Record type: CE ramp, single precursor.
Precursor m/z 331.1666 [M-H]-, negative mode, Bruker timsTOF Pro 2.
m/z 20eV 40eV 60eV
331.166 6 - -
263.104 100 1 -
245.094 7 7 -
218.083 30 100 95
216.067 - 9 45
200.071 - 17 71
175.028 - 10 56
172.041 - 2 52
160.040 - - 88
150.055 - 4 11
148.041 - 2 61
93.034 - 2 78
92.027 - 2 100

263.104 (C13H15N2O4-) is most intense at low collision energy but is overtaken by 92.027 (C6H4O-) at high collision energy.
1. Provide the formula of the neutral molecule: C18H24N2O4
2. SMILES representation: CC(C)=CCOc1cccc(C(=O)N2CCCC(O)(C(N)=O)C2)c1
3. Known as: 3-hydroxy-1-{3-[(3-methylbut-2-en-1-yl)oxy]benzoyl}piperidine-3-carboxamide
